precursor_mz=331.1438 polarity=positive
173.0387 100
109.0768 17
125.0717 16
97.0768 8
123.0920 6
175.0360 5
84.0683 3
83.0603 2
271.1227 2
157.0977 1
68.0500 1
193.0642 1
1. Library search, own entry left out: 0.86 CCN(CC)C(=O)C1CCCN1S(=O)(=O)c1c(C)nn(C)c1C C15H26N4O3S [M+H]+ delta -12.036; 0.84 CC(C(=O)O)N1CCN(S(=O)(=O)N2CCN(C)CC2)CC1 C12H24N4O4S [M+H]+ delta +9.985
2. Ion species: [M+H]+
3. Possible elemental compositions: C13H22N4O4S (+1.1 ppm), C15H23ClF4O (-2.5 ppm), C16H21F3N2S (-3.7 ppm), C14H23FN4S2 (+5.2 ppm); 59 CHNOPSFCl formulas within 10 ppm
4. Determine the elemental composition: C13H22N4O4S
5. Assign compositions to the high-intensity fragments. 173.0387 C6H9N2O2S+, 125.0717 C6H9N2O+, 109.0768 C6H9N2+, 97.0768 C5H9N2+
6. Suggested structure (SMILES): COCC(=O)N1CCN(S(=O)(=O)c2c(C)nn(C)c2C)CC1
7. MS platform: Bruker timsTOF Pro 2
8. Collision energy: 40 eV
9. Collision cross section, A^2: 171.4
